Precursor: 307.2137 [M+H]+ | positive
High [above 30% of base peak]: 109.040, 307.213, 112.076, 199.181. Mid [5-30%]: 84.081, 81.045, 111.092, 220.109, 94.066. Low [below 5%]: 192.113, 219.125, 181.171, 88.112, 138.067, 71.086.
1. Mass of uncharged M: 306.2056
2. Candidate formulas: C16H26N4O2 (+2.8 ppm), C16H34OS2 (+4.3 ppm), C11H24F2N8 (-9.1 ppm); 11 CHNOPSFCl formulas within 10 ppm
3. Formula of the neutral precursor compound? C16H26N4O2
4. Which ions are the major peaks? 199.181 C11H23N2O+, 112.076 C6H10NO+, 109.040 C5H5N2O+
5. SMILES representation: Cc1nc(C(=O)N2CCC(C(=O)NC(C)C(C)C)CC2)c[nH]1
6. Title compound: 1-(2-methyl-1H-imidazole-4-carbonyl)-N-(3-methylbutan-2-yl)piperidine-4-carboxamide
7. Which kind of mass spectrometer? Bruker timsTOF Pro 2
8. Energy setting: 20/40/60 eV combined
9. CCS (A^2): 176.1
